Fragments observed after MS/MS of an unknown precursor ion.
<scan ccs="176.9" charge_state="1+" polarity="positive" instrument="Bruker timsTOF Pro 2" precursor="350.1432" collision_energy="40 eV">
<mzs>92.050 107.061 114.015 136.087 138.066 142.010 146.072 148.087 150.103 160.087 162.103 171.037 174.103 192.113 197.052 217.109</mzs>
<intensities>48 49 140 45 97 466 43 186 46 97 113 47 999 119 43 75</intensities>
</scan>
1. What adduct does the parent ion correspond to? [M+H]+
2. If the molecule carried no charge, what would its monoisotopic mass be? 349.1350
3. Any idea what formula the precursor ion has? C16H18F2N5O2+
4. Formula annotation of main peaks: 192.113 C10H14N3O+; 174.103 C10H12N3+; 162.103 C9H12N3+; 160.087 C9H10N3+; 148.087 C8H10N3+; 142.010 C6H2F2NO+; 138.066 C6H8N3O+; 114.015 C5H2F2N+
5. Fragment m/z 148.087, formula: C8H10N3+
6. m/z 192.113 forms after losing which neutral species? C6H4F2N2O
7. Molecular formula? C16H17F2N5O2
8. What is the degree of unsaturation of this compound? 10
9. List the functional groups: amide; pyridine; aryl fluoride
10. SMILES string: O=C(NCC1CCC(c2nc(C3CC3)n[nH]2)O1)c1ncc(F)cc1F
